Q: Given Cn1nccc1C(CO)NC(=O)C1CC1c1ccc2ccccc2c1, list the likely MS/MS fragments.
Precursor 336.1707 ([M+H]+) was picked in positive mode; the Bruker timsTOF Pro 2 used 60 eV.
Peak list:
* 83.061[7] [C4H7N2+]
* 95.061[23] [C5H7N2+]
* 122.072[4] [C6H8N3+]
* 128.063[4] [C10H8+]
* 141.071[9] [C11H9+]
* 151.055[33] [C12H7+]
* 152.063[100] [C12H8+]
* 165.071[83] [C13H9+]
* 167.087[47] [C13H11+]
* 176.064[68] [C14H8+]
* 177.071[71] [C14H9+]
* 194.074[18]
CCS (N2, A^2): 193.5
